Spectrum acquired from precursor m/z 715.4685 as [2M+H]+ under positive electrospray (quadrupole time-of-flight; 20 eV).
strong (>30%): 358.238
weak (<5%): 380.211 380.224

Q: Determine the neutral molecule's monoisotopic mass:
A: 357.2304
Q: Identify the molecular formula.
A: C22H31NO3
Q: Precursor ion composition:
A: C44H63N2O6+
